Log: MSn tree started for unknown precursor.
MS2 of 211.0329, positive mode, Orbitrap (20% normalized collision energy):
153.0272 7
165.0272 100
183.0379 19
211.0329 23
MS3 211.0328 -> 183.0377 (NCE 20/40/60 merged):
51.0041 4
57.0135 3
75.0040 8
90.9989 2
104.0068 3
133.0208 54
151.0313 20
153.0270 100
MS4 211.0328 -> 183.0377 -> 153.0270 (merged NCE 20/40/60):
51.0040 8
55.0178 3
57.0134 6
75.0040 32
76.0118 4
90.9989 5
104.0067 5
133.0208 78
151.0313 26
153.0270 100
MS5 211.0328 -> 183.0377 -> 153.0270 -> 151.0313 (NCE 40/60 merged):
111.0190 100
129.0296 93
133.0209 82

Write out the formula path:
C6H6F3N2O3+ -(CO)-> C5H6F3N2O2+ -(CH2O)-> C4H4F3N2O+
{"adduct": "[M+H]+", "formula": "C6H5F3N2O3", "smiles": "O=C(O)CN1N=C(C(F)(F)F)CC1=O", "name": "2-[5-oxo-3-(trifluoromethyl)-4,5-dihydro-1H-pyrazol-1-yl]acetic acid"}
